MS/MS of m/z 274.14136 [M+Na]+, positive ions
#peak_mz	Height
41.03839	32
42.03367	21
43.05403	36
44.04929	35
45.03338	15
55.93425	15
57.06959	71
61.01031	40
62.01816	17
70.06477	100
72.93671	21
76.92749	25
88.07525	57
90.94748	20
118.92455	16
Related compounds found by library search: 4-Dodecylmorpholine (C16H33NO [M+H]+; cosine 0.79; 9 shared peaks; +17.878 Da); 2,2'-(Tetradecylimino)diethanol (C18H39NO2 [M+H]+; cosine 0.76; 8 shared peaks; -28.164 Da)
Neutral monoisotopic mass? 251.1521
Possible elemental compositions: C14H21NO3 (0.0 ppm), C12H23F2NS (+0.8 ppm), C9H22ClN5O (+3.4 ppm), C8H22N5O2P (+4.1 ppm); 6 CHNOPSFCl formulas within 5 ppm
State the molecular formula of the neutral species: C14H21NO3
Which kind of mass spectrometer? Orbitrap ID-X
CE: NCE 60%
